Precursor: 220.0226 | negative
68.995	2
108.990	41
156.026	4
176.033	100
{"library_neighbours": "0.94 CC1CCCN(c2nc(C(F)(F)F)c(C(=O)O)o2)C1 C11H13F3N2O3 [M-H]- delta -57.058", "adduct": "[M-H]-", "candidate_formulas": "C14H7NS (-0.2 ppm), C5H11Cl2F2N3 (+0.3 ppm), C8H6F3NO3 (-0.5 ppm), C6H11N3O2S2 (+2.8 ppm), C11H5F2NO2 (+4.7 ppm)", "formula": "C8H6F3NO3", "fragments": "176.033 C7H5F3NO-; 156.026 C7H4F2NO-", "neutral_losses": "CO2 (carbon dioxide) to 176.033", "smiles": "C(F)(F)(F)c1nc(C2CC2)oc1C(=O)O", "instrument": "Orbitrap ID-X", "collision_energy": "stepped or merged NCE 15/20/60"}
